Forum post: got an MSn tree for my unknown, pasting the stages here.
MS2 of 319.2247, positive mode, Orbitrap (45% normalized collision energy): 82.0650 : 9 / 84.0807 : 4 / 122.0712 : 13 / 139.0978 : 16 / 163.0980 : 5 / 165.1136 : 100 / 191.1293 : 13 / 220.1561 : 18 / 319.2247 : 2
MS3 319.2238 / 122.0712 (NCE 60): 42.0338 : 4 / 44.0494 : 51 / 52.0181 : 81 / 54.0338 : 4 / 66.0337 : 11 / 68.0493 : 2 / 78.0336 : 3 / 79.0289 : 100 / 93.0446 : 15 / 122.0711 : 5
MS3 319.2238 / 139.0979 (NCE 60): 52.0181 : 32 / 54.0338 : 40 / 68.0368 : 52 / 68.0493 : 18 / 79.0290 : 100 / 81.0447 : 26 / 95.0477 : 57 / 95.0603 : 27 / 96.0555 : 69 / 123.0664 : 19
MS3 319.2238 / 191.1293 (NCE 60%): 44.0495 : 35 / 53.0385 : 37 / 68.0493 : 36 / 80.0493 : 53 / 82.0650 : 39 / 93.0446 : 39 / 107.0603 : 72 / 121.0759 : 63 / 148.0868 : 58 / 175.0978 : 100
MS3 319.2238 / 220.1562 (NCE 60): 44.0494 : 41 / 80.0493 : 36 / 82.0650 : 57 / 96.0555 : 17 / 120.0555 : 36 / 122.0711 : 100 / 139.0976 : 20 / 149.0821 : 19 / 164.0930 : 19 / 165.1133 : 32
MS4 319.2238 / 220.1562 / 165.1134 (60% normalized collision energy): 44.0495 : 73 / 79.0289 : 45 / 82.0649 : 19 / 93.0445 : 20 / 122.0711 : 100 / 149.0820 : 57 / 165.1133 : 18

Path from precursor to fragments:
C16H27N6O+, minus C10H19N3O gives C6H8N3+
C16H27N6O+, minus C10H16N2O gives C6H11N4+
C16H27N6O+, minus C6H12N2O gives C10H15N4+
C16H27N6O+, minus C5H9NO gives C11H18N5+, minus C3H5N gives C8H13N4+
ADDUCT	[M+H]+
FORMULA	C16H26N6O
SMILES	C(C(=O)N1CCCC1)N1CCN(c2ccc(N(C)C)nn2)CC1
NAME	2-{4-[6-(dimethylamino)pyridazin-3-yl]piperazin-1-yl}-1-(pyrrolidin-1-yl)ethan-1-one
